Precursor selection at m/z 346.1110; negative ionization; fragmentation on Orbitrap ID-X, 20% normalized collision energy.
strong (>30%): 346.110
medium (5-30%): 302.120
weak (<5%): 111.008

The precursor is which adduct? [M-H]-
Which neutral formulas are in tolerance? C13H22ClN5O2S (0.0 ppm), C13H28Cl2NO3P (-0.3 ppm), C18H21NO4S (-2.5 ppm), C11H26NO7PS (+4.4 ppm), C11H21N7O2S2 (-4.4 ppm); 38 CHNOPSFCl formulas within 5 ppm
Give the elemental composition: C18H21NO4S
Deduce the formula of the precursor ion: C18H20NO4S-
double_bond_equivalents: 9
Best-matching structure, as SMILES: C(=O)(Nc1sc2c(c1C(=O)O)CCC(C(C)(C)C)C2)c1ccco1
Compound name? CaCCinh-A01
